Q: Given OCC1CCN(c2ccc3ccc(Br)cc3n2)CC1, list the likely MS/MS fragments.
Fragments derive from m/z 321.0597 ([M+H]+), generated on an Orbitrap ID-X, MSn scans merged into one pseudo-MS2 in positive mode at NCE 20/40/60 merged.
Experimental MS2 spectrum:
Small (≤ 5 %): m/z 50.015 / 69.070 / 74.015 / 79.054 / 81.070 / 100.031 / 275.018
Medium (5–30 %): m/z 127.042 / 205.960 / 222.987 / 223.971 / 249.002 / 319.044
Large (> 30 %): m/z 234.987 / 321.060
